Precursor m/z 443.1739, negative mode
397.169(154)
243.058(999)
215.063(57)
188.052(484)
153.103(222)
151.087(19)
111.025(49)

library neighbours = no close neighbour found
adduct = [M+HCOO]-
neutral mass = 398.1754
candidate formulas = C21H23FN4O3 (+0.7 ppm), C20H30O6S (-1.5 ppm), C11H21F3N10O3 (+1.7 ppm), C19H20F2N8 (-5.5 ppm), C22H32Cl2O2 (-5.6 ppm); 102 CHNOPSFCl formulas within 10 ppm
formula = C21H23FN4O3
precursor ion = C22H24FN4O5-
neutral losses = CH2O2 (formic acid from the adduct) to 397.169
smiles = CN1CC2C(CCCN2C(=O)NCc2ccnc(Oc3ccc(F)cc3)c2)C1=O
instrument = Bruker timsTOF Pro 2
collision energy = 40 eV
ccs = 206.2
